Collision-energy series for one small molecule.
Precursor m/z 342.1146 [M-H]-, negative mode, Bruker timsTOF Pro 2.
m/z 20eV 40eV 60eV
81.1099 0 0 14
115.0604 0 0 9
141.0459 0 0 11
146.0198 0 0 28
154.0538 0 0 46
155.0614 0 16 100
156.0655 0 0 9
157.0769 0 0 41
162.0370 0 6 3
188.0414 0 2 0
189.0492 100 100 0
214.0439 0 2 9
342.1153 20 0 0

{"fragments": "189.0492 C10H9N2S-", "formula": "C15H17N7OS", "smiles": "c1nc(NC(=O)NC(C)c2nnnn2C)sc1-c1ccccc1C"}
